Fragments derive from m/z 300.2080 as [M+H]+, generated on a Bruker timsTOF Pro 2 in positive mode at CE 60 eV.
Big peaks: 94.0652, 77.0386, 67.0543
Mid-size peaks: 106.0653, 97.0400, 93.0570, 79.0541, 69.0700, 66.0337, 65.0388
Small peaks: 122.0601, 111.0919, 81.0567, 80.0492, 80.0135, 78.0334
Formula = C18H25N3O
Smiles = CC1CC(C#N)(C(=O)NCC(Nc2ccccc2)C(C)C)C1
